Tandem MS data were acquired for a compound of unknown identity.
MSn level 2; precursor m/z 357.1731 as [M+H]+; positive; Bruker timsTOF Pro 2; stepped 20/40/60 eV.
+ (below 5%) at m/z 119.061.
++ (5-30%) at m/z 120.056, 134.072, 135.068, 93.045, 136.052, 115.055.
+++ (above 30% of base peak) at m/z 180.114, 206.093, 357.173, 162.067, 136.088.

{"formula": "C19H21FN4O2", "name": "3-[(1R,2S)-2-(3-fluorophenyl)cyclopropyl]-1-[2-(morpholin-4-yl)pyridin-3-yl]urea", "smiles": "O=C(Nc1cccnc1N1CCOCC1)NC1CC1c1cccc(F)c1"}
